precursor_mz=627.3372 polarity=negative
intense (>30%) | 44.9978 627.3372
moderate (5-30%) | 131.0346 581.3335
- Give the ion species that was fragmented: [M+HCOO]-
- Monoisotopic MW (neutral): 582.3404
- Top-ranked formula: C31H50O10
- Compound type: Terpene glycosides
- Structure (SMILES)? C=CC1(C)C=C2CCC3C(C)(C)C(OC4OC(CO)C(O)C4O)CCC3(C)C2CC1OC1OC(C)C(O)C(O)C1O
- Instrument: Orbitrap ID-X
- Which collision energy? 20% (normalized)
